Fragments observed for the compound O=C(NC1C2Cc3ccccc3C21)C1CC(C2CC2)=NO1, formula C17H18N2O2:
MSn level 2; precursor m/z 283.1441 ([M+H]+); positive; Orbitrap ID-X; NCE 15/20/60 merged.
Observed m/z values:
41.038 47
70.065 21
110.060 46
117.070 24
128.062 289
129.070 999
137.071 42
141.070 23
145.064 57
146.096 146
155.060 26
155.081 88
169.101 133
224.049 57
283.145 118
